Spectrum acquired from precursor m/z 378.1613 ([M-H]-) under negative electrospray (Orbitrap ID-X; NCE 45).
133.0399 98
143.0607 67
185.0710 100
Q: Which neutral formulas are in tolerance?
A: C17H23ClFN7 (-0.5 ppm), C15H19F2N9O (+1.4 ppm), C12H20F3N9O2 (-1.7 ppm), C22H22FN3O2 (-2.7 ppm), C13H25N5O8 (-4.6 ppm); 40 CHNOPSFCl formulas within 5 ppm
Q: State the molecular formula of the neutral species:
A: C22H22FN3O2
Q: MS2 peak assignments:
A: 185.0710 C11H9N2O-; 143.0607 C9H7N2-; 133.0399 C7H5N2O-
Q: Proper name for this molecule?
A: droperidol
Q: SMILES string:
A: O=C(CCCN1CC=C(n2c(=O)[nH]c3ccccc32)CC1)c1ccc(F)cc1
